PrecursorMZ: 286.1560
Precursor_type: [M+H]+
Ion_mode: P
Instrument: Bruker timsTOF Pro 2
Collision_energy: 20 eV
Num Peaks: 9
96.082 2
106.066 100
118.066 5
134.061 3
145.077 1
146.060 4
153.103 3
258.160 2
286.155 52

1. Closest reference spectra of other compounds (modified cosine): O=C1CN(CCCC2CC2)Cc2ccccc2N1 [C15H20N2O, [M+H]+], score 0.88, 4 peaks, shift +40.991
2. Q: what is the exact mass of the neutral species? 285.1477
3. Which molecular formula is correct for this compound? C16H19N3O2
4. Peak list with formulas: 153.103 C8H13N2O+, 146.060 C9H8NO+, 118.066 C8H8N+, 106.066 C7H8N+
5. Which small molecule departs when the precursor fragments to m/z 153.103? C8H7NO
6. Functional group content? amide, lactam, nitrile, benzene ring
7. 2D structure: CCC(C#N)(CC)C(=O)N1CC(=O)Nc2ccccc2C1
